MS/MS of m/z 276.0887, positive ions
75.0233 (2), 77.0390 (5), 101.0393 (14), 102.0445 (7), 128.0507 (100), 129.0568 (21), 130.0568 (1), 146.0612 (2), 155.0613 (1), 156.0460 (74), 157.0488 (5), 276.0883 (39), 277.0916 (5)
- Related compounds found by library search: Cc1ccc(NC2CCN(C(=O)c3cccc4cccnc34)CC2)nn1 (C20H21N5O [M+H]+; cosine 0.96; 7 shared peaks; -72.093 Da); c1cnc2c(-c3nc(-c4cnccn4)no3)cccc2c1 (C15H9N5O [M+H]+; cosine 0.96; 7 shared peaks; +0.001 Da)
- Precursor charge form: [M+H]+
- Proposed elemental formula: C15H9N5O
- From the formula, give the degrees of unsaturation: 14
- SMILES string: c1(-c2cnccn2)noc(-c2cncc3ccccc23)n1
- Instrument: Bruker timsTOF Pro 2
- Energy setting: stepped 20/40/60 eV
- Collision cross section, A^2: 165.7
